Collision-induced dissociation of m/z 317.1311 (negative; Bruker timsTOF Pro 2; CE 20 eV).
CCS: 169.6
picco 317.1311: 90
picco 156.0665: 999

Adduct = [M-H]-
Formula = C14H20F2N2O4
Fragments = 156.0665 C7H10NO3-
Groups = carboxylic acid; urea; pyrrolidine
Smiles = CC1(CNC(=O)N2CC3COCC3(C(=O)O)C2)CC(F)(F)C1
